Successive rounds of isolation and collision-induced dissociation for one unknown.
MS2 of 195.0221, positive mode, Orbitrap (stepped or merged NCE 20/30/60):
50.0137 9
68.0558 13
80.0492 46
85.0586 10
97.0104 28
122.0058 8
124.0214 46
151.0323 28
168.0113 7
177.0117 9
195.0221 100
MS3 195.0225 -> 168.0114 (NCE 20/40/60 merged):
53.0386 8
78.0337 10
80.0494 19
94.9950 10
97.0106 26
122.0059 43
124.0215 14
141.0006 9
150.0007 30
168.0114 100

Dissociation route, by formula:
C8H7N2O2S+ -(CHN)-> C7H6NO2S+
- Adduct: [M+H]+
- Determine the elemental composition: C8H6N2O2S
- Predicted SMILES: O=C(O)c1ccc(-c2cn[nH]c2)s1
- Which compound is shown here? 5-(1H-Pyrazol-4-yl)thiophene-2-carboxylic Acid
